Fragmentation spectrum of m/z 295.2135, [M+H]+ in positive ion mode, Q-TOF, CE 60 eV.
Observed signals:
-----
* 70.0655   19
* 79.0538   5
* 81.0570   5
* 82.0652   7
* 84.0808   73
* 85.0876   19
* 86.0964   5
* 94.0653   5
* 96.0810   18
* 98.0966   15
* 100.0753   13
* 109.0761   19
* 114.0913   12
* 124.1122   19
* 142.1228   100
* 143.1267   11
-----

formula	C15H26N4O2
smiles	CC1CN(C(C)C(=O)Nc2c(C)nn(C)c2C)CC(C)O1
